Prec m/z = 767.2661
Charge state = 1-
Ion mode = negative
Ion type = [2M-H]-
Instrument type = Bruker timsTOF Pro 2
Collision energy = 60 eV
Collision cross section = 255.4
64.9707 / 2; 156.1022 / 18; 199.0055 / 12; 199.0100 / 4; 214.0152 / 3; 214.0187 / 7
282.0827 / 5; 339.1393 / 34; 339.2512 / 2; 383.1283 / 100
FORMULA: C17H24N2O6S
SMILES: N(CC)(CC(=O)O)C1CCN(S(=O)(=O)c2ccc3c(c2)OCCO3)CC1
NAME: 2-{[1-(2,3-dihydro-1,4-benzodioxine-6-sulfonyl)piperidin-4-yl](ethyl)amino}acetic acid
